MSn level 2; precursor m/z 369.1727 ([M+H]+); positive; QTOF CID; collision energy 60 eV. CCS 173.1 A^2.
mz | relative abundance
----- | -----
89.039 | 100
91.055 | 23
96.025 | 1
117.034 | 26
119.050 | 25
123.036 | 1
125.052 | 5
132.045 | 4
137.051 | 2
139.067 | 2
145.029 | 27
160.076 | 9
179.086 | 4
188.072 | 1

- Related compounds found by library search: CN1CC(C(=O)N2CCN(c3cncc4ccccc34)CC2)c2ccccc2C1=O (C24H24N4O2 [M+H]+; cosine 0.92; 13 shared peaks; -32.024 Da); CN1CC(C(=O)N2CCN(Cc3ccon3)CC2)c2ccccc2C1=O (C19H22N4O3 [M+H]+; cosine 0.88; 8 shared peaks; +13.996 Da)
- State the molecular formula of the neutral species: C20H21FN4O2
- DBE: 12
- Name: 4-[4-(5-fluoropyridin-3-yl)piperazine-1-carbonyl]-2-methyl-1,2,3,4-tetrahydroisoquinolin-1-one
- Proposed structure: CN1CC(C(=O)N2CCN(c3cncc(F)c3)CC2)c2ccccc2C1=O
